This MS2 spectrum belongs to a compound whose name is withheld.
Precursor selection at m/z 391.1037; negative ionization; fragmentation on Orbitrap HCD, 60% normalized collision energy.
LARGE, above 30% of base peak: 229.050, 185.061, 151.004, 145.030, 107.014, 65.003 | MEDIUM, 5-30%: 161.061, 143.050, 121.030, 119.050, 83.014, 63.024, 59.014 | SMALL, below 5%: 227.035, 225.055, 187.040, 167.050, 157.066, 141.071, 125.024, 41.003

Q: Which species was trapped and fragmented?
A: [M-H]-
Q: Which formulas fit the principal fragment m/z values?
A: 229.050 C13H9O4-, 151.004 C7H3O4-, 107.014 C6H3O2-
Q: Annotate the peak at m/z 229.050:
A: C13H9O4-
Q: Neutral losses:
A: C6H10O5 (an anhydrohexose) to 229.050
Q: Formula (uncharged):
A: C19H20O9
Q: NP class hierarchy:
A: Polyketides > Phloroglucinols
Q: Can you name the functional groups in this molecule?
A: ketone; phenol; alcohol; glycoside; benzene ring
Q: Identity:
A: garcimangosone D
Q: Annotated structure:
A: C1(O)C(O)C(CO)OC(Oc2cc(O)cc(O)c2C(=O)c2ccccc2)C1O
